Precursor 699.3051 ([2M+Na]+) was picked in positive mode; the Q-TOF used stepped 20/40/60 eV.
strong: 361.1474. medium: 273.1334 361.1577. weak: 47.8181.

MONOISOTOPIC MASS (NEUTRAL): 338.1590. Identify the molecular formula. C15H22N4O5. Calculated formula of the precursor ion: C30H44N8NaO10+.
